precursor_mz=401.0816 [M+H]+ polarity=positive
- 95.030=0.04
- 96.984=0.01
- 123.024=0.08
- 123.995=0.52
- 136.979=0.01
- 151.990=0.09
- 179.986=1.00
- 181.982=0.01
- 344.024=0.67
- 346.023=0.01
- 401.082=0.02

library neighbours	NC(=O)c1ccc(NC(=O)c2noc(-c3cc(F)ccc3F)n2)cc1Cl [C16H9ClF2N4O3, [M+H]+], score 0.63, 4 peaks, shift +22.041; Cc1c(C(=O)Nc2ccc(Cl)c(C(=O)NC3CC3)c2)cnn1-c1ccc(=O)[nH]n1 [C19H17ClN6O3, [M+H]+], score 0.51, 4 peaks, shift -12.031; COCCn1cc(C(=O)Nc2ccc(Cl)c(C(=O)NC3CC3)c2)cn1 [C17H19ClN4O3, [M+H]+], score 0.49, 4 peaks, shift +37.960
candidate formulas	C24H13FO5 (-0.9 ppm), C19H14ClFN4O3 (+1.2 ppm), C15H18ClN4O5P (+10.0 ppm); 236 CHNOPSFCl formulas within 10 ppm
formula	C19H14ClFN4O3
groups	amide, benzene ring, aryl fluoride, aryl chloride
smiles	O=C(Nc1ccc(Cl)c(C(=O)NC2CC2)c1)c1noc(-c2cccc(F)c2)n1
instrument	Bruker timsTOF Pro 2
collision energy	stepped 20/40/60 eV
ccs	200.2
